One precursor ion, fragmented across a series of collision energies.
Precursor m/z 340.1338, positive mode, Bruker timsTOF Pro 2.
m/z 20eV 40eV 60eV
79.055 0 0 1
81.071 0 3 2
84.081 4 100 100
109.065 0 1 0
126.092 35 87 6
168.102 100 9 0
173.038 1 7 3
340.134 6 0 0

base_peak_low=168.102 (C9H14NO2+); base_peak_high=84.081 (C5H10N+)
Give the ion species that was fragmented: [M+H]+
Fragmentation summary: 168.102 C9H14NO2+; 126.092 C7H12NO+; 84.081 C5H10N+
Composition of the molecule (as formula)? C15H21N3O4S
In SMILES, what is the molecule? COC(=O)c1sc(NC(=O)CC2CCCCN2C(C)=O)nc1C
